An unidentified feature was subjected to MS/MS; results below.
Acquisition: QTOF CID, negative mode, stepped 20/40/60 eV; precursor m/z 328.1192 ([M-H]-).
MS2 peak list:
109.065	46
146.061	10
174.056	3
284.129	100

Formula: C18H19NO5
Smiles: CCc1oc(C(=O)NC(C(=O)O)c2ccc3c(c2)CCO3)cc1C
